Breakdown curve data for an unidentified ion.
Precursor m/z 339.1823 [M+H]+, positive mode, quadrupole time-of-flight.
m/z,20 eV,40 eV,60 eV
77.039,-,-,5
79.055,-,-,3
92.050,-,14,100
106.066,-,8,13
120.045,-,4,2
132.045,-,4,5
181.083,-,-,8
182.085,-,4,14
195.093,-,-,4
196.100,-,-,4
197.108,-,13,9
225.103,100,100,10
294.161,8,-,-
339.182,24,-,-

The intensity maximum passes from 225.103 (C14H13N2O+) at low energy to 92.050 (C6H6N+) at high energy.
fragments	225.103 C14H13N2O+, 197.108 C13H13N2+, 182.085 C12H10N2+, 106.066 C7H8N+, 92.050 C6H6N+
formula	C19H22N4O2
smiles	Cc1cccc(C(=O)Nc2ccccc2CN2CCCC2C(N)=O)n1
